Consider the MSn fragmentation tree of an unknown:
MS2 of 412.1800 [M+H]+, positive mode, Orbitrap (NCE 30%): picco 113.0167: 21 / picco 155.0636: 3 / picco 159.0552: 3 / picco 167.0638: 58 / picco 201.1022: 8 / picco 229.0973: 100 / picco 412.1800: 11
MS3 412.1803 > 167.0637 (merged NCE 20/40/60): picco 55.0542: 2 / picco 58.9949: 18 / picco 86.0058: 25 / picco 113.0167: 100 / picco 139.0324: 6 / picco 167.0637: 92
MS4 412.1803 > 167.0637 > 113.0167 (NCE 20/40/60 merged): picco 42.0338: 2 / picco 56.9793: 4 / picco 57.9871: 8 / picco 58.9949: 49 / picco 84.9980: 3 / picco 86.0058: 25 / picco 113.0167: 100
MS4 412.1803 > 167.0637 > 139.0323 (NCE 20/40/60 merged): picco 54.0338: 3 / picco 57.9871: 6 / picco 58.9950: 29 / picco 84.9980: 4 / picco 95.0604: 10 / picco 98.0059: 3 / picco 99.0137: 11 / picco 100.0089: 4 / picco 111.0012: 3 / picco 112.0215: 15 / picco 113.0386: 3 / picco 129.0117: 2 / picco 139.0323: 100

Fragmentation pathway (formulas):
C21H26N5O2S+ -(C13H15N3O2)-> C8H11N2S+ -(C4H6)-> C4H5N2S+
C21H26N5O2S+ -(C13H15N3O2)-> C8H11N2S+ -(C2H4)-> C6H7N2S+
Give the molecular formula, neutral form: C21H25N5O2S. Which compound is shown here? 1-phenyl-4-propoxy-N-[1-(1,3-thiazol-2-yl)piperidin-4-yl]-1H-pyrazole-3-carboxamide. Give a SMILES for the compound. CCCOc1cn(-c2ccccc2)nc1C(=O)NC1CCN(c2nccs2)CC1.
